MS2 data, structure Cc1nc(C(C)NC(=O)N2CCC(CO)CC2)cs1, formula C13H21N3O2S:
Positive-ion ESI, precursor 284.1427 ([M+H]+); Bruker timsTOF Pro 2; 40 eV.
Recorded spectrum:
Large (>30%): 126.0375
Medium (5-30%): 85.0111 116.1075
Small (<5%): 142.0868 98.0967 81.0705
CCS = 166.5
